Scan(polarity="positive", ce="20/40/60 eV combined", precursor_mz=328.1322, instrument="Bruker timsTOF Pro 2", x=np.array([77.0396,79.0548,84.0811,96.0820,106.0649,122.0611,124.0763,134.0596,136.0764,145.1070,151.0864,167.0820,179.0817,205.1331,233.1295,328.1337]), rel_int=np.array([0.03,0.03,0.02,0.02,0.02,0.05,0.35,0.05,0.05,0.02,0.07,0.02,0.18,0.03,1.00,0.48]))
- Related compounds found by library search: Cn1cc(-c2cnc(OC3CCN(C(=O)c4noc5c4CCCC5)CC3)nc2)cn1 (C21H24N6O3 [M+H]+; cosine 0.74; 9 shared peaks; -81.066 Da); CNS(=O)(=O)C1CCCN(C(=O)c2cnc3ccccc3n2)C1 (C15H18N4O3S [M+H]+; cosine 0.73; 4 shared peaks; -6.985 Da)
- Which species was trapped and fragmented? [M+H]+
- Calc. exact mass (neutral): 327.1253
- Empirical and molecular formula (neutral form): C14H21N3O4S
- Which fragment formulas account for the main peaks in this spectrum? 233.1295 C13H17N2O2+, 179.0817 C9H11N2O2+, 151.0864 C8H11N2O+, 124.0763 C7H10NO+, 122.0611 C7H8NO+
- SMILES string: CNS(=O)(=O)C1CCN(C(=O)c2noc3c2CCCC3)CC1
- What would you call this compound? N-methyl-1-(4,5,6,7-tetrahydro-1,2-benzoxazole-3-carbonyl)piperidine-4-sulfonamide
